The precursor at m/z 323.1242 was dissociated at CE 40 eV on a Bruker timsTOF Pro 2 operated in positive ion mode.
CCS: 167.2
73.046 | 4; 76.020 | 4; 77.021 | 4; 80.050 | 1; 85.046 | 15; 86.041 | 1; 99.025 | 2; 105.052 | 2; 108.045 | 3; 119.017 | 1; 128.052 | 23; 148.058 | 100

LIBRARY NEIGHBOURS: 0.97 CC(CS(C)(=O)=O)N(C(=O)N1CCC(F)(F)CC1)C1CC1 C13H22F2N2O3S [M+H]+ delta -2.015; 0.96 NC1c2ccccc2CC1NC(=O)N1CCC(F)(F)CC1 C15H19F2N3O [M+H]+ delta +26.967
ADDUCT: [M+H]+
FORMULA: C13H20F2N2O3S
FRAGMENTS: 148.058 C6H8F2NO+, 85.046 C5H6F+, 77.021 C3H3F2+, 73.046 C4H6F+
NAME: N-cyclopropyl-N-(1,1-dioxo-1lambda6-thiolan-3-yl)-4,4-difluoropiperidine-1-carboxamide
SMILES: O=C(N1CCC(F)(F)CC1)N(C1CC1)C1CCS(=O)(=O)C1
